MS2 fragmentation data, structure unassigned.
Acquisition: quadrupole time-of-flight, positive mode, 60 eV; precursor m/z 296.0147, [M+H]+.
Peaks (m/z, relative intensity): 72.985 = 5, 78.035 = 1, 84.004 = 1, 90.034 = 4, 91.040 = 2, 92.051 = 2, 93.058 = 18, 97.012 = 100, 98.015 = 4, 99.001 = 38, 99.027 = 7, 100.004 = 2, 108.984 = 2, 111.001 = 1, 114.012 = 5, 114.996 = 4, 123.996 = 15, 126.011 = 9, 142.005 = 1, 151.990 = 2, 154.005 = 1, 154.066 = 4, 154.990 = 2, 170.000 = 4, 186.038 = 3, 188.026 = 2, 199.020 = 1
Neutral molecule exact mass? 295.0070. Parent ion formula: C13H11ClNO3S+. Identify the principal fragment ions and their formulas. 123.996 C6H3ClN+, 97.012 C5H5S+, 93.058 C6H7N+. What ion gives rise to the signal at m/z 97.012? C5H5S+. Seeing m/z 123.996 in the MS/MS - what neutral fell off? C7H8O3S. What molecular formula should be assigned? C13H10ClNO3S. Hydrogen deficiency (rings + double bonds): 9. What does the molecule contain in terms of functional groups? carboxylic acid; amide; benzene ring; thiophene; aryl chloride. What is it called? 3-chloro-5-[2-(thiophen-2-yl)acetamido]benzoic acid. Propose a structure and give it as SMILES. O=C(Cc1cccs1)Nc1cc(Cl)cc(C(=O)O)c1.
